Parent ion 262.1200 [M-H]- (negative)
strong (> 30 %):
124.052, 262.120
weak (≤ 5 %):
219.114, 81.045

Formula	C13H17N3O3
Neutral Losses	CHNO (isocyanic acid) to 219.114
Smiles	Cc1cc(NC(=O)C2CCOC2C2CC2)nc(=O)[nH]1
Instrument	Bruker timsTOF Pro 2
Collision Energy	20 eV
Ccs	165.7
